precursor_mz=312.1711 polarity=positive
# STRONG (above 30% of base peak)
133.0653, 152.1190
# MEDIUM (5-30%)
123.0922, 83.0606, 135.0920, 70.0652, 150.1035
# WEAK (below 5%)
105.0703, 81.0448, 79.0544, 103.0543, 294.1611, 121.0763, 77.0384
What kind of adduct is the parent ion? [M+H]+. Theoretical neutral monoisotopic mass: 311.1634. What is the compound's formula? C18H21N3O2. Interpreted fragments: 152.1190 C8H14N3+; 135.0920 C8H11N2+; 133.0653 C9H9O+; 123.0922 C7H11N2+; 83.0606 C4H7N2+. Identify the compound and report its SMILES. O=C(Cc1ccc2c(c1)CCO2)N1CCCC(c2ccn[nH]2)C1. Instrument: Bruker timsTOF Pro 2. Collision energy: 40 eV. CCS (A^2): 170.7.
